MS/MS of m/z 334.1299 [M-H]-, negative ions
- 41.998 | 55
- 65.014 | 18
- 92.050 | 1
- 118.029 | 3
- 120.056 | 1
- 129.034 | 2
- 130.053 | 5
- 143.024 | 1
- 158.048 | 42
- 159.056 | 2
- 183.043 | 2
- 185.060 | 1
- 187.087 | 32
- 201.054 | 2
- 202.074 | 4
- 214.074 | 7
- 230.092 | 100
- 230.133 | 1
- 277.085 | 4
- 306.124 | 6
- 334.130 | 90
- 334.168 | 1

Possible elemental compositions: C13H18ClN9 (-0.6 ppm), C10H18F5N5O2 (-2.7 ppm), C18H17N5O2 (-3.1 ppm), C16H16F3N5 (+4.2 ppm); 26 CHNOPSFCl formulas within 5 ppm
Suggest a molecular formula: C18H17N5O2
Precursor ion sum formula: C18H16N5O2-
SMILES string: CCOc1cccc(-c2cc(C(=O)NN=Cc3cccnc3)[nH]n2)c1
Compound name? 3-(3-ethoxyphenyl)-N'-(3-pyridinylmethylene)-1H-pyrazole-5-carbohydrazide
Which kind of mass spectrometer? Orbitrap ID-X
Energy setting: stepped or merged NCE 20/30/60
